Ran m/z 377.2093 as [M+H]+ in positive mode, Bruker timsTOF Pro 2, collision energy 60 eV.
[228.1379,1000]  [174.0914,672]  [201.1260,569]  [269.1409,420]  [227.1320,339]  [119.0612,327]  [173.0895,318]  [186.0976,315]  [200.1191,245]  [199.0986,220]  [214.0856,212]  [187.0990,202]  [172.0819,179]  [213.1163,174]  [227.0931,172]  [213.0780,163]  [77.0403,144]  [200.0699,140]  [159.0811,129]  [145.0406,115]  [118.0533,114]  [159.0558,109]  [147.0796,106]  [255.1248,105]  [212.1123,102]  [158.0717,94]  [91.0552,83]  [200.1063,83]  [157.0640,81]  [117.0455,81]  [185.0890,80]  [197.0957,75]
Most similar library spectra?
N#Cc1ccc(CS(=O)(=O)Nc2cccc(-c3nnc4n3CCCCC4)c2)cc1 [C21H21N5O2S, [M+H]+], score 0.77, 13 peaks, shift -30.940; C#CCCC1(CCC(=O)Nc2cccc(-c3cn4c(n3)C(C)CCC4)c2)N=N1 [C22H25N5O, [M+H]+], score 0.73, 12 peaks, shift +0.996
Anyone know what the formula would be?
C21H24N6O
SMILES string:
C#CCCC1(CCC(=O)Nc2cccc(-c3nnc4n3CCCCC4)c2)N=N1
